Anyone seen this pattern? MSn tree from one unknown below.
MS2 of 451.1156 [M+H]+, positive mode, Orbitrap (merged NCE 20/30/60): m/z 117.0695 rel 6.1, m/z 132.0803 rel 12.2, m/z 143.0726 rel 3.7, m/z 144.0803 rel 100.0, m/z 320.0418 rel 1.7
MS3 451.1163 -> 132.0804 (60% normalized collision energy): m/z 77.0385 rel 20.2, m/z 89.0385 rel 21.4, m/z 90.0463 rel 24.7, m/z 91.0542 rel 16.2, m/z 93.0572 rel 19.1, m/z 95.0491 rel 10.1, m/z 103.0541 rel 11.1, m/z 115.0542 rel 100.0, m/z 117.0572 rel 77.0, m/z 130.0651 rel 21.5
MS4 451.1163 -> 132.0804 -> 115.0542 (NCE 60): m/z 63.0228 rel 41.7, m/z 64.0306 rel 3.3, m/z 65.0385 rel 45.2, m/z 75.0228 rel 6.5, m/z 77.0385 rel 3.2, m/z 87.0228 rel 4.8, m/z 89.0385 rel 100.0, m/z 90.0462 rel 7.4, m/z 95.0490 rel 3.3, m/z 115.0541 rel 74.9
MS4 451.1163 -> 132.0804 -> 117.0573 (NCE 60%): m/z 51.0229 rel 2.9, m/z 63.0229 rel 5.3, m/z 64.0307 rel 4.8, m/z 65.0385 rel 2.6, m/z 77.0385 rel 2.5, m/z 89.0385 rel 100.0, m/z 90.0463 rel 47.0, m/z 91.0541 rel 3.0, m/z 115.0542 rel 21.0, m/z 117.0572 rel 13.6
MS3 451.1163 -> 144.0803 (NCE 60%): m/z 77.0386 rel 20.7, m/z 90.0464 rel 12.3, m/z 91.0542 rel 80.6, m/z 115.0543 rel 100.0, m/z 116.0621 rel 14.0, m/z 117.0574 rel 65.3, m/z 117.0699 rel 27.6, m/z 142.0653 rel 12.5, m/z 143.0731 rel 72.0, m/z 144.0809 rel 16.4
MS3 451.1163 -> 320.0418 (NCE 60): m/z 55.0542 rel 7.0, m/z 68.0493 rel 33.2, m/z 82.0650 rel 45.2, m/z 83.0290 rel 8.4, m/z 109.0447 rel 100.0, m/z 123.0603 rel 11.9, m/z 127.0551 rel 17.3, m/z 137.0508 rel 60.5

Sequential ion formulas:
C21H24FN2O4S2+ -(C12H14FNO4S2)-> C9H10N+ -(H3N)-> C9H7+
C21H24FN2O4S2+ -(C12H14FNO4S2)-> C9H10N+ -(CH3)-> C8H7N+
C21H24FN2O4S2+ -(C11H14FNO4S2)-> C10H10N+
C21H24FN2O4S2+ -(C9H9N)-> C12H15FNO4S2+
Suggest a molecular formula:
C21H23FN2O4S2
Proposed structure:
c1(S(=O)(=O)C2CS(=O)(=O)CC2NCCc2c[nH]c3ccccc23)ccc(F)c(C)c1
